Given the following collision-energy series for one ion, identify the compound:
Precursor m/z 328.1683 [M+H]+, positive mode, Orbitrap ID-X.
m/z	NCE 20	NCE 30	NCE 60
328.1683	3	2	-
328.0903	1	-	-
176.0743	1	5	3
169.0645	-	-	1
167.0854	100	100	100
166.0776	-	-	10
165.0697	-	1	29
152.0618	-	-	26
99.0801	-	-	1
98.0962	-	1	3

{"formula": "C23H21NO", "smiles": "O=C(NC(c1ccccc1)c1ccccc1)C1CC1c1ccccc1"}
